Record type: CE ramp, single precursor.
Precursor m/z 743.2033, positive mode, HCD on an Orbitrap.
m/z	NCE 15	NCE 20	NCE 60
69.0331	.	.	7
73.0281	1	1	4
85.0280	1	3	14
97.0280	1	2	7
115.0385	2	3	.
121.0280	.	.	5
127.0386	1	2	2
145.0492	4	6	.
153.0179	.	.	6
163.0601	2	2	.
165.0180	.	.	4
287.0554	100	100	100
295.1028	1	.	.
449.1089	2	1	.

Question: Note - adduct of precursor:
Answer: [M+H]+
Question: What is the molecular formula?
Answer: C32H38O20
Question: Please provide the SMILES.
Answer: O=c1c(OC2OC(CO)C(O)C(OC3OC(CO)C(O)C(O)C3OC3OCC(O)C(O)C3O)C2O)c(-c2ccc(O)cc2)oc2cc(O)cc(O)c12
